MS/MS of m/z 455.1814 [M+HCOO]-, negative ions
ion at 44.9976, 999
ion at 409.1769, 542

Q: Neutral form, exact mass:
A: 410.1842
Q: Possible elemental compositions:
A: C17H27N6O4P (+0.1 ppm), C17H35N2O3PS2 (+1.3 ppm), C23H26N2O5 (-2.4 ppm), C16H31F5N2S2 (-4.1 ppm); 61 CHNOPSFCl formulas within 5 ppm
Q: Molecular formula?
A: C23H26N2O5
Q: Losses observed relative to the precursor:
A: CH2O2 (formic acid from the adduct) to 409.1769
Q: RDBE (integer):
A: 12
Q: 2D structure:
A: CC(C)c1ccc(OCC(=O)NCC2CC(=O)N(c3ccc4c(c3)OCO4)C2)cc1
Q: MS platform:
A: Orbitrap ID-X
Q: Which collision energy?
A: NCE 15%
